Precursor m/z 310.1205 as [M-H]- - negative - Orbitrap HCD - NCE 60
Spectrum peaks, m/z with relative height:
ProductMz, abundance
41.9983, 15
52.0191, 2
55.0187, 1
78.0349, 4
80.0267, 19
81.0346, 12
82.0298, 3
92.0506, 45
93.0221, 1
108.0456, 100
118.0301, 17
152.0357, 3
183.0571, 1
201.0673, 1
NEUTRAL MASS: 311.1270
PRECURSOR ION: C17H16N3O3-
FRAGMENTS: 118.0301 C7H4NO-, 108.0456 C6H6NO-, 92.0506 C6H6N-, 82.0298 C4H4NO-, 78.0349 C5H4N-, 41.9983 CNO-
DIAGNOSTIC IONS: 41.9983 = cyanate
FORMULA: C17H17N3O3
RDBE: 11
GROUPS: amide; benzene ring; pyridine
SMILES: Cn1c(C(=O)Nc2ccc(C(=O)NC3CC3)cc2)cccc1=O
